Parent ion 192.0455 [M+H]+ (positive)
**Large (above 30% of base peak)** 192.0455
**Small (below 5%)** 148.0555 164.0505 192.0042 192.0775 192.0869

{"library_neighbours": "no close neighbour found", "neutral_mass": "191.0383", "formula": "C10H6FNO2", "smiles": "c1nc2c(F)cccc2cc1C(=O)O", "instrument": "Orbitrap ID-X", "collision_energy": "NCE 20"}
